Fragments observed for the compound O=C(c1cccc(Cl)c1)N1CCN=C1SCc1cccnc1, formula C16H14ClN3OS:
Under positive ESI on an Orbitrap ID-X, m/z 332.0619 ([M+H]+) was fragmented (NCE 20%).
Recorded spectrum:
Product m/z,RA,ion
71.0602,0.03,C3H7N2+
124.0215,0.11,C6H6NS+
138.9946,0.30,C7H4ClO+
151.0324,0.03,C7H7N2S+
153.0346,0.03,
160.0870,0.04,
161.0949,0.02,
182.0368,0.09,C9H9ClNO+
193.0670,0.19,
209.0479,0.97,C10H10ClN2O+
230.0369,0.05,
314.0516,0.07,C16H13ClN3S+
332.0619,1.00,C16H15ClN3OS+
